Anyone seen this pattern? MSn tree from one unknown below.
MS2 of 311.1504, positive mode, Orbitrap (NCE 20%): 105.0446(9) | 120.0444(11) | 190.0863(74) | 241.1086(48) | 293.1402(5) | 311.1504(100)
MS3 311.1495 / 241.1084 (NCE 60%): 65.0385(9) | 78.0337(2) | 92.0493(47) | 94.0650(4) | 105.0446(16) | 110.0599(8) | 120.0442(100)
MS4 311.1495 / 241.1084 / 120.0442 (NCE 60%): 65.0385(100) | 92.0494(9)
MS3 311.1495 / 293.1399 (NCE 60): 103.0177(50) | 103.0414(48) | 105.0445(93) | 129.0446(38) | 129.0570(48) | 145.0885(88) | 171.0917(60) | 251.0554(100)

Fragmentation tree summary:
C17H19N4O2+, minus C4H6O gives C13H13N4O+, minus C6H7N3 gives C7H6NO+
C17H19N4O2+, minus H2O gives C17H17N4O+
ADDUCT	[M+H]+
FORMULA	C17H18N4O2
SMILES	CCCC(=O)Nc1ccc(C(=O)NN=Cc2cccnc2)cc1
